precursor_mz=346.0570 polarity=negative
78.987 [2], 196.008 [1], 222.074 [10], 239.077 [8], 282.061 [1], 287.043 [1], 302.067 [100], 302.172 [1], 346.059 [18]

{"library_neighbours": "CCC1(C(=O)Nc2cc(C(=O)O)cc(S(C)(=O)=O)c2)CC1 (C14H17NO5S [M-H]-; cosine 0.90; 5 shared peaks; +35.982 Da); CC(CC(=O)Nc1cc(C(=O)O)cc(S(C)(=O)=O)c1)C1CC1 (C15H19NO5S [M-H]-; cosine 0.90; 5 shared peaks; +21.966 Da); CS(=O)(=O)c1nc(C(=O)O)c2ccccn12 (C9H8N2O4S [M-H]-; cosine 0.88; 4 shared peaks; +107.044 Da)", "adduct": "[M-H]-", "candidate_formulas": "C14H15F2NO5S (+1.1 ppm), C10H23ClN3O2PS2 (-4.3 ppm), C17H15ClFN3S (-4.7 ppm), C13H18Cl2F3NO2 (-6.9 ppm), C20H13NO3S (+7.7 ppm); 98 CHNOPSFCl formulas within 10 ppm", "formula": "C14H15F2NO5S", "fragments": "302.067 C13H14F2NO3S-, 222.074 C12H10F2NO-", "smiles": "OC(=O)c1cc(NC(=O)CC2CC(F)(F)C2)cc(S(C)(=O)=O)c1", "instrument": "Bruker timsTOF Pro 2", "collision_energy": "20 eV", "ccs": "184.0"}
